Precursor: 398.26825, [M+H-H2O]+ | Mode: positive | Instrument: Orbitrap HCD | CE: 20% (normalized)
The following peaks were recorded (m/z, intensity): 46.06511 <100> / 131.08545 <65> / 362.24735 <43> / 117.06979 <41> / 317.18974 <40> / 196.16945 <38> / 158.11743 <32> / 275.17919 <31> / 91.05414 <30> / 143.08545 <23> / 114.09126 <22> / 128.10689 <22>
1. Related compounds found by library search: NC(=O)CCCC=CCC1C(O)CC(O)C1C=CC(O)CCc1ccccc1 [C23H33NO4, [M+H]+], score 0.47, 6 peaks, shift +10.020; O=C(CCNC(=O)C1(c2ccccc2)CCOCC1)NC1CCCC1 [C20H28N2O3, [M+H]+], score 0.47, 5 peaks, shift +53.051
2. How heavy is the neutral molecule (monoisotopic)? 415.2723
3. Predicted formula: C25H37NO4
4. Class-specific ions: 91.05414 = benzyl/tropylium
5. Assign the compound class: Eicosanoids
6. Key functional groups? amide, alcohol, benzene ring
7. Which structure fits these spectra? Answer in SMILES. CCNC(=O)CCCC=CCC1C(O)CC(O)C1C=CC(O)CCc1ccccc1
8. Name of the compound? Bimatoprost
